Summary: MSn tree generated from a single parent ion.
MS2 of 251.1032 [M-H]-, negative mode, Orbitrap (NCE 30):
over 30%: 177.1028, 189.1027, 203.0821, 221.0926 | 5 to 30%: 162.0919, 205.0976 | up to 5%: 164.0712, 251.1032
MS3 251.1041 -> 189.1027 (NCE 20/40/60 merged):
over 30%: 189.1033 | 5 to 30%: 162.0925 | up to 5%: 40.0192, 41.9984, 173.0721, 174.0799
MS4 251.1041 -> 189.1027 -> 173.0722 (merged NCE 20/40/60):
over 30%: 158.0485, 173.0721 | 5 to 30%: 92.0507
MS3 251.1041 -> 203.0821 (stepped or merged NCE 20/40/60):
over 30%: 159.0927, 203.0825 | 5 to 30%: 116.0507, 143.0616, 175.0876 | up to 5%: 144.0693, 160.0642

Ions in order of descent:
C12H15N2O4- -(CH2O3)-> C11H13N2O- -(CH4)-> C10H9N2O-
C12H15N2O4- -(CH4O2)-> C11H11N2O2-
formula: C12H16N2O4
smiles: CN(C)c1cccc(C(=O)NC(CO)C(=O)O)c1
name: (2S)-2-{[3-(dimethylamino)phenyl]formamido}-3-hydroxypropanoic acid
